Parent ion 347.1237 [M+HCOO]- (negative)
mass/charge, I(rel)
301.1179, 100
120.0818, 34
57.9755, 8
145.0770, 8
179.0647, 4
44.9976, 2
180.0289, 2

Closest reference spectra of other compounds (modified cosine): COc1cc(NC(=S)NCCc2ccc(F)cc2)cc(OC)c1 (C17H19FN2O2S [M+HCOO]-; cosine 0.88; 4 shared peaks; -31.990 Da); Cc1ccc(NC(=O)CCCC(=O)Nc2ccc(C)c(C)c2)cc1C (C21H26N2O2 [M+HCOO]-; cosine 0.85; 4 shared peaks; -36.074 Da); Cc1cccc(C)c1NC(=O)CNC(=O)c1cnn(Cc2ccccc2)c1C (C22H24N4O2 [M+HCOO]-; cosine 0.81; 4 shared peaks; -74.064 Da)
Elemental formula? C17H19FN2S
Parent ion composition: C18H20FN2O2S-
SMILES: Cc1ccc(C)c(NC(=S)NCCc2ccc(F)cc2)c1
Which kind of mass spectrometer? Orbitrap ID-X, MSn scans merged into one pseudo-MS2
Collision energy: merged NCE 15/20/40/60
